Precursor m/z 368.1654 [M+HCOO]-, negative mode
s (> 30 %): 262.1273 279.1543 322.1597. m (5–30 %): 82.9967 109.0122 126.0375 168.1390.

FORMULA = C16H25N3O2S
FRAGMENTS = 322.1597 C16H24N3O2S-; 279.1543 C15H23N2OS-; 262.1273 C15H20NOS-
NEUTRAL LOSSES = CH2O2 (formic acid from the adduct) to 322.1597
GROUPS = amide, urea, thiophene
SMILES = s1cccc1C(CC(=O)NC1(C)CCC(C)CC1)NC(N)=O
INSTRUMENT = Bruker timsTOF Pro 2
COLLISION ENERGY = stepped 20/40/60 eV
CCS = 186.1
